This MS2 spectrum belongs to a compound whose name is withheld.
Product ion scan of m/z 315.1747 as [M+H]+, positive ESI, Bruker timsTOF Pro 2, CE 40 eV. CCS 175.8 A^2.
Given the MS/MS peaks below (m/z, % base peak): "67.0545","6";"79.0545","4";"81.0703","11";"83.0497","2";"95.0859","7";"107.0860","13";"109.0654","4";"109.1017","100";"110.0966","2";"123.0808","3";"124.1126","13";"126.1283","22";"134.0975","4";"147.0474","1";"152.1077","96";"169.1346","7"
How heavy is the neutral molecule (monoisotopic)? 314.1664. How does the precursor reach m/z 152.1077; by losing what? C6H13NO2S. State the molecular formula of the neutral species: C15H26N2O3S. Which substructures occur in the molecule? sulfone, urea, pyrrolidine. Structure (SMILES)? CS(=O)(=O)CC1(CNC(=O)N2CCC3(CCCC3)C2)CC1.
